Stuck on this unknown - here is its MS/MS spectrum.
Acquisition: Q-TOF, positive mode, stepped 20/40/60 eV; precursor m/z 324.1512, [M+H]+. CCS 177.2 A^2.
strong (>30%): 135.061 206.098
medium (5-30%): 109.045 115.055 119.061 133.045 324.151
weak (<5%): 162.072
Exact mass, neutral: 323.1434. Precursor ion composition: C19H19FN3O+. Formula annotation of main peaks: 206.098 C12H13FNO+; 135.061 C9H8F+; 133.045 C9H6F+; 119.061 C7H7N2+; 115.055 C9H7+; 109.045 C7H6F+. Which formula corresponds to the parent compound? C19H18FN3O. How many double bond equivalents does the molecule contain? 12. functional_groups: amide; benzene ring; imidazole; aryl fluoride. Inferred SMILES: O=C(NCCn1cnc2ccccc21)C1(c2ccc(F)cc2)CC1. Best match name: N-[2-(1H-1,3-benzodiazol-1-yl)ethyl]-1-(4-fluorophenyl)cyclopropane-1-carboxamide.
